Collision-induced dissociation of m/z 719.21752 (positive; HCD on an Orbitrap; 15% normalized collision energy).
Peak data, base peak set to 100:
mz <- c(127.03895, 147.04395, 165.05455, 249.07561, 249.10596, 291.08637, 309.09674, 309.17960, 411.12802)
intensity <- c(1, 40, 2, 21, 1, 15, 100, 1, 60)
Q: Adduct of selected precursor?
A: [M+H]+
Q: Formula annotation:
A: C34H38O17
Q: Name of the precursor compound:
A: Aloenin B
Q: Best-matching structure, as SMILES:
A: COc1cc(-c2c(C)cc(OC3OC(CO)C(O)C(O)C3O)cc2OC2OC(CO)C(O)C(O)C2OC(=O)C=Cc2ccc(O)cc2)oc(=O)c1
